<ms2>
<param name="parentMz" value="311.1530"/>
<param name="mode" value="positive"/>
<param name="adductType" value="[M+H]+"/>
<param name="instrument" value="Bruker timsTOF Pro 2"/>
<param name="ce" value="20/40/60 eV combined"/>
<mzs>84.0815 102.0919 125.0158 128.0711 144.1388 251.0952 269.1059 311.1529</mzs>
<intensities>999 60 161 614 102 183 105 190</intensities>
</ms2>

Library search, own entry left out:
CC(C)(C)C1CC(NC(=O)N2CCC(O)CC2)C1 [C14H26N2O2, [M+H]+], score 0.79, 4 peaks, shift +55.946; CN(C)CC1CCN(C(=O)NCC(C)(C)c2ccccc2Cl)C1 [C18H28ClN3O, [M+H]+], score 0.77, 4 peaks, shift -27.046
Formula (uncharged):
C16H23ClN2O2
Elemental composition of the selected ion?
C16H24ClN2O2+
Which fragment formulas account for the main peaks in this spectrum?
251.0952 C13H16ClN2O+, 128.0711 C6H10NO2+, 84.0815 C5H10N+
Diagnostic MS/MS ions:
125.0158 = chlorobenzyl, 84.0815 = tetrahydropyridinium (piperidine type)
Groups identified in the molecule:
urea, benzene ring, piperidine, aryl chloride
Assigned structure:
CC(C)OC1CCCN(C(=O)NCc2ccccc2Cl)C1
